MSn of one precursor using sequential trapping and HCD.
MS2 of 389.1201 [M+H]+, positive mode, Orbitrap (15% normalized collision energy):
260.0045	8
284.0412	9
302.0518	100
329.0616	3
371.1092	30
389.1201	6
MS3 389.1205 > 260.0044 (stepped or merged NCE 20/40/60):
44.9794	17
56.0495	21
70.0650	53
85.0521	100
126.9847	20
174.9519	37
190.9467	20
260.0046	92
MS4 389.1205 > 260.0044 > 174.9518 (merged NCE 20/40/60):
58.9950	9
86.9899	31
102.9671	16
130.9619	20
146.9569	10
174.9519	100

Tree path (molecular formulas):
C16H25N2O5S2+ -(C7H15NO)-> C9H10NO4S2+ -(C4H7NO)-> C5H3O3S2+
FORMULA	C16H24N2O5S2
SMILES	CC(O)CC1CCCN1C(=O)c1sccc1S(=O)(=O)N1CCOCC1
